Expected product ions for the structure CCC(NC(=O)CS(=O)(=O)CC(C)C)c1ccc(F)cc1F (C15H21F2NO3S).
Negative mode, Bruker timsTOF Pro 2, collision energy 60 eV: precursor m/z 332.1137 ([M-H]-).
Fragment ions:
63.962;239[O2S-]  77.978;159[CH2O2S-]  78.986;1000[CH3O2S-]  93.001;132[C2H5O2S-]
